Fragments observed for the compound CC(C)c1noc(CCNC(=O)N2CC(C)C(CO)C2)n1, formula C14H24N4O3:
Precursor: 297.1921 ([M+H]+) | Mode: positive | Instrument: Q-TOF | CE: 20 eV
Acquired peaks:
{297.193=48% 182.093=19% 159.114=14% 156.113=2% 142.087=100% 140.046=2% 139.087=7% 124.076=2% 116.107=39% 98.097=3% 81.070=5%}
CCS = 173.3
